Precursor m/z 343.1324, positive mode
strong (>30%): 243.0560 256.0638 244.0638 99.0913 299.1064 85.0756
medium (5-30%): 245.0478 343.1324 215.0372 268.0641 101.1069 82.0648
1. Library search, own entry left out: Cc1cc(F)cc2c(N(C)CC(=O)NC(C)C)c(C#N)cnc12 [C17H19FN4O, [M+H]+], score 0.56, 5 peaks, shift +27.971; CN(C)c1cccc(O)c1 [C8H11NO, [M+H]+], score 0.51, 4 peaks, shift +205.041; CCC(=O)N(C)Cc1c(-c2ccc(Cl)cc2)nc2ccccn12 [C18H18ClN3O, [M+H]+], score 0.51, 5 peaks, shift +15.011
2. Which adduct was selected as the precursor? [M+H]+
3. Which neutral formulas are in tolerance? C18H19ClN4O (+1.1 ppm), C18H27ClS2 (+2.5 ppm), C12H20F2N2O7 (+3.7 ppm); 39 CHNOPSFCl formulas within 5 ppm
4. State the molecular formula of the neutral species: C18H19ClN4O
5. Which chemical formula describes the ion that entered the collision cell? C18H20ClN4O+
6. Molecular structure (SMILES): C[N+]1([O-])CCN(C2=Nc3cc(Cl)ccc3Nc3ccccc32)CC1
7. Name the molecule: Clozapine N-oxide
8. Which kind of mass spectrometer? Orbitrap ID-X
9. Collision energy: NCE 20%
